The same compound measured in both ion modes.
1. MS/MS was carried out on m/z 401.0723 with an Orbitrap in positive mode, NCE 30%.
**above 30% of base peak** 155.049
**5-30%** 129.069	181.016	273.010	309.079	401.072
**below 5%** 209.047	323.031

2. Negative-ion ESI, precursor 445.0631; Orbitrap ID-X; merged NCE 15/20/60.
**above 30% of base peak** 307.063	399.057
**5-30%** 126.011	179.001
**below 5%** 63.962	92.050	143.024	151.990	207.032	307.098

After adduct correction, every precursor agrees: 400.0650 from 401.0723 as [M+H]+, 400.0649 from 445.0631 as [M+HCOO]-.
Write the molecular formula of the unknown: C20H17ClN2O3S. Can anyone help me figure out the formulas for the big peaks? from the [M+H]+ precursor, 309.079 C18H14ClN2O+; 273.010 C10H10ClN2O3S+; 181.016 C8H6ClN2O+; 129.069 C10H9+. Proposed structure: O=C(Nc1ccc(Cl)c(N2CCCS2(=O)=O)c1)c1cccc2ccccc12.
